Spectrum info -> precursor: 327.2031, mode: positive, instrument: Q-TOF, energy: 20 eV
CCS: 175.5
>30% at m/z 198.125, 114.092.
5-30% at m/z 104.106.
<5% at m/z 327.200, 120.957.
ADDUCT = [M+H]+
CANDIDATE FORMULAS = C15H26N4O4 (+1.3 ppm), C9H27N8O3P (+4.4 ppm), C15H26F4N2O (-7.1 ppm), C14H29F2N2O2P (+7.2 ppm), C11H22N10O2 (+9.5 ppm); 25 CHNOPSFCl formulas within 10 ppm
FORMULA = C15H26N4O4
FRAGMENTS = 198.125 C9H16N3O2+; 114.092 C6H12NO+; 104.106 C5H14NO+
RDBE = 5
SMILES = o1nc(C)nc1C(NC(=O)NC(CC)COC)C1CCOCC1
